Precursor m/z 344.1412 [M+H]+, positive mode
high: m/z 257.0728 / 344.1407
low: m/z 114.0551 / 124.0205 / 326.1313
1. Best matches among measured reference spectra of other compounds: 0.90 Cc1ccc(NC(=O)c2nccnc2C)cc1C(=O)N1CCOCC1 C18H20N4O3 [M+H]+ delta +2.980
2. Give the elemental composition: C18H18FN3O3
3. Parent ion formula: C18H19FN3O3+
4. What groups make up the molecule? amide, benzene ring, pyridine, morpholine, aryl fluoride
5. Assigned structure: Cc1ccc(NC(=O)c2ccc(F)cn2)cc1C(=O)N1CCOCC1
6. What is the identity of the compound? 5-fluoro-N-[4-methyl-3-(morpholine-4-carbonyl)phenyl]pyridine-2-carboxamide
7. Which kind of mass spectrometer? Bruker timsTOF Pro 2
8. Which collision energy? 20 eV
9. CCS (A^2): 183.1
